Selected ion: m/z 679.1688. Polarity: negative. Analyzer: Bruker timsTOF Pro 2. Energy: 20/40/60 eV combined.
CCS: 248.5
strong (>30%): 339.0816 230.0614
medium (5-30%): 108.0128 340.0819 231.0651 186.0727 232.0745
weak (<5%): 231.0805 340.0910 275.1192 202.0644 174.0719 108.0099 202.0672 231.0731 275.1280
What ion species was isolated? [2M-H]-. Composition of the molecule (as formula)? C15H17FN2O4S. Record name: 5-(dimethylsulfamoyl)-N-(4-fluoro-3-methylphenyl)-2-methylfuran-3-carboxamide. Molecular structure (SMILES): Cc1cc(NC(=O)c2cc(S(=O)(=O)N(C)C)oc2C)ccc1F.
